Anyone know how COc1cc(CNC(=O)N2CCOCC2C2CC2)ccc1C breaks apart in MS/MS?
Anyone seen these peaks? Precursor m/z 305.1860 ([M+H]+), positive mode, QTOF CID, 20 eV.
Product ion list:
strong (>30%): 135.0808 [C9H11O+] 305.1864 [C17H25N2O3+] 128.1074 [C7H14NO+]
medium (5-30%): 171.1132 [C8H15N2O2+] 221.1286 [C12H17N2O2+]
weak (<5%): 124.0760 [C7H10NO+] 154.0867 [C8H12NO2+] 86.0609 [C4H8NO+]
